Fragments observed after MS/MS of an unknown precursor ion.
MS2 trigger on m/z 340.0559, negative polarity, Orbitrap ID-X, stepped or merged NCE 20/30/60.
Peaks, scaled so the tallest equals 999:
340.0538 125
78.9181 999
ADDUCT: [M-H]-
FORMULA: C15H20BrNO3
SMILES: CCN(c1cc(Br)cc(C(=O)O)c1C)C1CCOCC1
